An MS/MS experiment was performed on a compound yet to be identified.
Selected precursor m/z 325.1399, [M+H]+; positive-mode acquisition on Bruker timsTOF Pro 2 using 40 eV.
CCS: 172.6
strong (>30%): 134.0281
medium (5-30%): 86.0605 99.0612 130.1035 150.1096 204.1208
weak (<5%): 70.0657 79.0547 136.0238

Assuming [M+H]+, subtracting the adduct gives 325.1399 - 1.0073 = 324.1326 Da for the neutral.
Formula: C13H22F2N2O3S, +2.2 ppm, RDBE 3 (one of 49 candidates at 10 ppm).
With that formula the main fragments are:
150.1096 C7H14F2N+, loss of C6H9NO3S
134.0281 C4H8NO2S+, loss of C9H15F2NO
130.1035 C7H13FN+, loss of C6H10FNO3S
99.0612 C6H8F+, loss of C7H15FN2O3S
86.0605 C4H8NO+, loss of C9H15F2NO2S
Here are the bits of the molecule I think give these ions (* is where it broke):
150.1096 *N(C)C1CCC(F)(F)CC1
134.0281 *CN1CCCS1(=O)=O
86.0605 *CCC(=O)N(*)C
Here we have N-(4,4-difluorocyclohexyl)-3-(1,1-dioxo-1lambda6,2-thiazolidin-2-yl)-N-methylpropanamide, C13H22F2N2O3S, whose SMILES is CN(C(=O)CCN1CCCS1(=O)=O)C1CCC(F)(F)CC1.
